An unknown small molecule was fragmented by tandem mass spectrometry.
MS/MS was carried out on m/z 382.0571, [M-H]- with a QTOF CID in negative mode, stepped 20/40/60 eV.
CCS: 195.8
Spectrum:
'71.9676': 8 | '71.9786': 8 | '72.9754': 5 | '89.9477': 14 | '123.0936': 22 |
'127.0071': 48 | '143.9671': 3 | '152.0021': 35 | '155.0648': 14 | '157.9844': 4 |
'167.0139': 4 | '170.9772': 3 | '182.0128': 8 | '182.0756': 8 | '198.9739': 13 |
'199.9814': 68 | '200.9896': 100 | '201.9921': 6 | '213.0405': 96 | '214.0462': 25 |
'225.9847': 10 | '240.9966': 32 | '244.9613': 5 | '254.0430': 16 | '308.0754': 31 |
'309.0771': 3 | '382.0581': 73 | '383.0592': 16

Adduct [M-H]- -> M = 382.0571 + 1.0073 = 383.0644 Da
Formula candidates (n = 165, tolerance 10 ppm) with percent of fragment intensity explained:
C10H15FN5O8P +0.4 ppm, 93%
C15H18ClN5OS2 +0.6 ppm, 97%
C14H18N5O2PS2 +1.1 ppm, 97%
C12H13N7O6S -1.1 ppm, 94%
C11H19FN5O3PS2 -1.9 ppm, 97%
Although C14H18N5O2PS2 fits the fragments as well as C15H18ClN5OS2 does, the formula is C15H18ClN5OS2 (+0.6 ppm, RDBE 9).
Fragment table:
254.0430 C10H12N3OS2-, loss of C5H5ClN2
200.9896 C7H6ClN2OS-, loss of C8H11N3S
198.9739 C7H4ClN2OS-, loss of C8H13N3S
182.0756 C8H12N3S-, loss of C7H5ClN2OS
170.9772 C6H4ClN2S-, loss of C9H13N3OS
127.0071 C5H4ClN2-, loss of C10H13N3OS2
72.9754 C2HOS-, loss of C13H16ClN5S
71.9676 C2OS-, loss of C13H17ClN5S
Observed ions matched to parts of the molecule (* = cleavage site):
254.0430 *C(=O)CSc1nnc(NC2CCCCC2)s1
200.9896 *SCC(=O)Nc1ccc(Cl)cn1
198.9739 *SCC(=O)Nc1ccc(Cl)cn1
182.0756 *c1nnc(NC2CCCCC2)s1
The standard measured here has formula C15H18ClN5OS2 and structure C1CCCC(Nc2nnc(SCC(=O)Nc3ccc(Cl)cn3)s2)C1.
